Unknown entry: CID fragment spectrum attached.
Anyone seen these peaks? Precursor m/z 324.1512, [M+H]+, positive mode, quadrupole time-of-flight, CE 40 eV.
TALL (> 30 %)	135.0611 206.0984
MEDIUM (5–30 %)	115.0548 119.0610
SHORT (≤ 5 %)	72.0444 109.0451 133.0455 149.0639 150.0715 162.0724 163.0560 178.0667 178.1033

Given [M+H]+, one obtains M = 324.1512 - 1.0073 = 323.1439 Da.
formula_candidates=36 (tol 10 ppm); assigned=C19H18FN3O; error=+1.6 ppm; rdbe=12
Top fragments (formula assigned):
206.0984 C12H13FNO+, loss of C7H6N2
162.0724 C10H9FN+, loss of C9H10N2O
135.0611 C9H8F+, loss of C10H11N3O
133.0455 C9H6F+, loss of C10H13N3O
115.0548 C9H7+, loss of C10H12FN3O
Matched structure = N-[2-(1H-1,3-benzodiazol-1-yl)ethyl]-1-(4-fluorophenyl)cyclopropane-1-carboxamide, C19H18FN3O, O=C(NCCn1cnc2ccccc21)C1(c2ccc(F)cc2)CC1
